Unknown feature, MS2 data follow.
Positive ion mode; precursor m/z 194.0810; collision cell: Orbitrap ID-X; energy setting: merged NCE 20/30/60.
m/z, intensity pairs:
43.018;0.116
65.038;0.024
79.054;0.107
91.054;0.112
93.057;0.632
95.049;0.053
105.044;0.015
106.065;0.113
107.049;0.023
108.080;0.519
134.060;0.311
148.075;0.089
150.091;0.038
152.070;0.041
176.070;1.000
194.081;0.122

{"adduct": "[M+H]+", "neutral_mass": "193.0739", "precursor_ion": "C10H12NO3+", "fragments": "176.070 C10H10NO2+, 134.060 C8H8NO+, 108.080 C7H10N+, 93.057 C6H7N+, 43.018 C2H3O+", "neutral_losses": "H2O (water) to 176.070", "formula": "C10H11NO3", "rdbe": "6", "groups": "carboxylic acid, amide, benzene ring", "smiles": "CC(=O)Nc1cccc(C(=O)O)c1C", "name": "3-ACETAMIDO-2-METHYLBENZOIC ACID"}
